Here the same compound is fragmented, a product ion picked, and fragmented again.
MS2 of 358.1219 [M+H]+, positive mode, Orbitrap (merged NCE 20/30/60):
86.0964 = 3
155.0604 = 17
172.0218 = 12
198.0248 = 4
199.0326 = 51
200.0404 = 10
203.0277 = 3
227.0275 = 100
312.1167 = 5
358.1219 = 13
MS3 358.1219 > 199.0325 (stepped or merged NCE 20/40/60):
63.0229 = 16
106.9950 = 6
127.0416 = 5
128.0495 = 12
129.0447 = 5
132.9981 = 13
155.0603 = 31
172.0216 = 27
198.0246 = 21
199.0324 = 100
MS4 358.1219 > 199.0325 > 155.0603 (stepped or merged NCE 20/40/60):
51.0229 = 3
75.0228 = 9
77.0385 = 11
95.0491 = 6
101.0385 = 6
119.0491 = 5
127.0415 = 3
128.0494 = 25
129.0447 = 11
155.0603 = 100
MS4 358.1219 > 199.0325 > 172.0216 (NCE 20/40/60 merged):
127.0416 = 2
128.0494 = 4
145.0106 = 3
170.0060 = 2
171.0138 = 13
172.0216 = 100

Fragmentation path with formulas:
C18H20N3O3S+ -(C7H13NO3)-> C11H7N2S+ -(CS)-> C10H7N2+
C18H20N3O3S+ -(C7H13NO3)-> C11H7N2S+ -(CHN)-> C10H6NS+
Formula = C18H19N3O3S
Smiles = CCC(C)C(NC(=O)c1ccc2nc(-n3cccc3)sc2c1)C(=O)O
